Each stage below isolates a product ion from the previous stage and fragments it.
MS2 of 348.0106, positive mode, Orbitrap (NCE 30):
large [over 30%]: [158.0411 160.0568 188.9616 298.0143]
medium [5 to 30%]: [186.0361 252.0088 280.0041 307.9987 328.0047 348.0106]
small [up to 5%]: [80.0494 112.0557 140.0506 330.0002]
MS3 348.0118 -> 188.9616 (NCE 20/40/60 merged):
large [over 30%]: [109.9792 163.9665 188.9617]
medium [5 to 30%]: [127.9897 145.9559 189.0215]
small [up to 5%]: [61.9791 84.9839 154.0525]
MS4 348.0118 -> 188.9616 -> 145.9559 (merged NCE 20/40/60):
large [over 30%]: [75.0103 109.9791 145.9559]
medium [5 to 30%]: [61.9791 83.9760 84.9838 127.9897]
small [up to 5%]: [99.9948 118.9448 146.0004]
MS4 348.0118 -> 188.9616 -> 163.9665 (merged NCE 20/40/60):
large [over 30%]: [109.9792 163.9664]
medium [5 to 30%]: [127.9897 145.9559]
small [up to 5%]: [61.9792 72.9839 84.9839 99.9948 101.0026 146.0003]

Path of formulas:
C13H10Cl2F2N3O2+ -(C7H7F2NO)-> C6H3Cl2N2O+ -(CHNO)-> C5H2Cl2N+
adduct: [M+H]+
formula: C13H9Cl2F2N3O2
smiles: c1(Cl)cc(Cl)cnc1NC(=O)c1oc(C2CC2)nc1C(F)F
name: 2-cyclopropyl-N-(3,5-dichloropyridin-2-yl)-4-(difluoromethyl)-1,3-oxazole-5-carboxamide
